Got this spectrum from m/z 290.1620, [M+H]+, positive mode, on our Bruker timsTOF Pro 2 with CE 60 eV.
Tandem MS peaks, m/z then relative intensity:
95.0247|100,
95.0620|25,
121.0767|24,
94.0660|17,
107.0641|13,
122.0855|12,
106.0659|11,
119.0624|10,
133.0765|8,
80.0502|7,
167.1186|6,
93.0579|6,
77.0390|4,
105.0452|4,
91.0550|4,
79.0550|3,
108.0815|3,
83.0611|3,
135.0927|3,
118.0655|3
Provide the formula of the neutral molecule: C14H19N5O2. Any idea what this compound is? N-{[(2R,3S)-2-(1-methyl-1H-pyrazol-5-yl)oxan-3-yl]methyl}-1H-pyrazole-4-carboxamide. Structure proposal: Cn1nccc1C1OCCCC1CNC(=O)c1cn[nH]c1.
